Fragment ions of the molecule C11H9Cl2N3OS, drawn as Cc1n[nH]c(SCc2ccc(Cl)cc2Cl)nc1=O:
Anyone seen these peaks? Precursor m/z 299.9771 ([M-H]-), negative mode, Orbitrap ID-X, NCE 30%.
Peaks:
MAJOR, over 30%: 57.9751 194.9778. MODERATE, 5 to 30%: 41.0140 110.0353 [C4H4N3O-] 180.9750 220.9935 224.9614 231.0196 265.9885 299.9759 [C11H8Cl2N3OS-]. MINOR, up to 5%: 41.9980 [CNO-] 85.0400 140.9994 176.0011 222.9732 263.9995 [C11H7ClN3OS-].
